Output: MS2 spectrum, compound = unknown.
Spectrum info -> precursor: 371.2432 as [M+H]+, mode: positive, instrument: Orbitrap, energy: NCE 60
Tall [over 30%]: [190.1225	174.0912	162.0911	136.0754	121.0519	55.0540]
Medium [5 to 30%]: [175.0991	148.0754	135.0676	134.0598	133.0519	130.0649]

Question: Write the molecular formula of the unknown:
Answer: C21H30N4O2
Question: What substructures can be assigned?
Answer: alcohol; methoxy; secondary amine; aniline nitrogen; benzene ring; piperidine; pyrazole
Question: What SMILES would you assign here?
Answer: c1ccc(OC)c(N2CCC(NC3CC(Cn4cccn4)CC3O)CC2)c1
